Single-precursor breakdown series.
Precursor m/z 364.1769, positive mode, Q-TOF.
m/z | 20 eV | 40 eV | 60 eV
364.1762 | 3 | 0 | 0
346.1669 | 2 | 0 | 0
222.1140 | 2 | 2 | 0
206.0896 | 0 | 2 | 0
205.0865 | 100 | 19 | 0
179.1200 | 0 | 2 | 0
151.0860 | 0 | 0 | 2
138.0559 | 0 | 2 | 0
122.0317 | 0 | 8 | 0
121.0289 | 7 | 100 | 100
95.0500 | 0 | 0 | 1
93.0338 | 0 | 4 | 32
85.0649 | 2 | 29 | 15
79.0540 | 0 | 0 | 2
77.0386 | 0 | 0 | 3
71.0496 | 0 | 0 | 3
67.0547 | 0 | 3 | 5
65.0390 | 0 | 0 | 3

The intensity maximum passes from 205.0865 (C12H13O3+) at low energy to 121.0289 (C7H5O2+) at high energy.
Adduct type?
[M+H]+
Formula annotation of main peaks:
205.0865 C12H13O3+, 121.0289 C7H5O2+, 93.0338 C6H5O+, 85.0649 C5H9O+
Provide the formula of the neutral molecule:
C19H25NO6
Best-matching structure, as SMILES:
O=C(O)CC1(NC(=O)c2ccc(OCC3CCCO3)cc2)CCOCC1
